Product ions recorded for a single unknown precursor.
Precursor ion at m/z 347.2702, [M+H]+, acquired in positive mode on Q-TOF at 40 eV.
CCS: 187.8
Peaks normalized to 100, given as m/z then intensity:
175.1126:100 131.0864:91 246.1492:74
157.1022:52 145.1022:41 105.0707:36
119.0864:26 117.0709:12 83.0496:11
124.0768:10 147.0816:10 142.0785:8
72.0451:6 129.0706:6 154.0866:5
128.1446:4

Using [M+H]+, the arithmetic 347.2702 - 1.0073 gives 346.2629 Da for M.
Entry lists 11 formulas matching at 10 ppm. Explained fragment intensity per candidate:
C21H34N2O2 +2.6 ppm, 100%
C16H35ClN6 +5.1 ppm, 39%
C14H31FN8O +7.0 ppm, 24%
C16H32F2N6 -7.9 ppm, 24%
C26H34 -9.0 ppm, 55%
Second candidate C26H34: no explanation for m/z 175.1126. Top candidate C21H34N2O2: C12H15O+.
C21H34N2O2 explains the most fragment signal, so it is taken as the formula (+2.6 ppm, 6 rings plus double bonds).
Explaining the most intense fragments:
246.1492 C15H20NO2+, loss of C6H15N
175.1126 C12H15O+, loss of C9H20N2O
157.1022 C12H13+, loss of C9H22N2O2
145.1022 C11H13+, loss of C10H22N2O2
131.0864 C10H11+, loss of C11H24N2O2
119.0864 C9H11+, loss of C12H24N2O2
117.0709 C9H9+, loss of C12H26N2O2
105.0707 C8H9+, loss of C13H26N2O2
83.0496 C5H7O+, loss of C16H28N2O
Candidate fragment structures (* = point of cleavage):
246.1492 *CCNC(=O)C1(c2ccccc2C)CCOCC1
175.1126 *C1(c2ccccc2C)CCOCC1
83.0496 *C1(*)CCOCC1
The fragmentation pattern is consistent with Cc1ccccc1C1(C(=O)NCCN(C(C)C)C(C)C)CCOCC1, formula C21H34N2O2.
